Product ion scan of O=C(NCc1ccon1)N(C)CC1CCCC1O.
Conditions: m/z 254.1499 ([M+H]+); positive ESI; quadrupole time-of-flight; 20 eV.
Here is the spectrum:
79.054 4
81.070 18
88.039 100
99.056 38
112.112 24
125.035 5
130.123 17
138.092 41
156.102 80
168.076 5
236.140 32
254.150 16
CCS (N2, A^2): 155.1
